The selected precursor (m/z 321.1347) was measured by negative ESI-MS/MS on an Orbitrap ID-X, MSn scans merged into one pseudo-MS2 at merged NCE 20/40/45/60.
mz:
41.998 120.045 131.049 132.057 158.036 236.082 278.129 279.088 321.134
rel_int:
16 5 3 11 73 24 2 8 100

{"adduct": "[M-H]-", "neutral_mass": "322.1430", "formula": "C18H18N4O2", "fragments": "236.082 C14H10N3O-; 158.036 C8H4N3O-; 41.998 CNO-", "diagnostic_ions": "41.998 = cyanate", "class": "Organoheterocyclic compounds > Benzimidazoles", "name": "Takinib", "smiles": "CCCn1c(NC(=O)c2cccc(C(N)=O)c2)nc2ccccc21"}
